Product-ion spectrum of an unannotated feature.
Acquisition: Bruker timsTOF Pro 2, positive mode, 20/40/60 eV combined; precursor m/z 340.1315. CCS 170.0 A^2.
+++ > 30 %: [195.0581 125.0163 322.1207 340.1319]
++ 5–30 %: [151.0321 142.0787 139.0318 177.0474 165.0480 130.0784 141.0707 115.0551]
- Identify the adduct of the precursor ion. [M+H]+
- What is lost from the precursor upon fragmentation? H2O (water) to 322.1207
- Which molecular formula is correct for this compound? C17H22ClNO4
- What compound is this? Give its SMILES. CC(C)(CNC(=O)C1(c2ccccc2Cl)CCOCC1)C(=O)O
